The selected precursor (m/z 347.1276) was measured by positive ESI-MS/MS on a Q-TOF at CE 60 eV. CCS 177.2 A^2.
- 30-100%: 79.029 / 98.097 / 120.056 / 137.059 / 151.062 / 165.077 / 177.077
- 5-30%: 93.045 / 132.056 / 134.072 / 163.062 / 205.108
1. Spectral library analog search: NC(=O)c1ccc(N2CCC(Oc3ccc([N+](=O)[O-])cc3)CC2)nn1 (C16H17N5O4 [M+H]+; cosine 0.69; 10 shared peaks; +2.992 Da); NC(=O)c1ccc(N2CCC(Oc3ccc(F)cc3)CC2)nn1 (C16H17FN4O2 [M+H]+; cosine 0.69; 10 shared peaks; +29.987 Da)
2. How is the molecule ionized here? [M+H]+
3. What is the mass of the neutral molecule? 346.1197
4. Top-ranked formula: C17H19ClN4O2
5. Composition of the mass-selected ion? C17H20ClN4O2+
6. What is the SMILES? NC(=O)c1ccc(N2CCCC(COc3ccccc3Cl)C2)nn1
7. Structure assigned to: 6-{3-[(2-chlorophenoxy)methyl]piperidin-1-yl}pyridazine-3-carboxamide
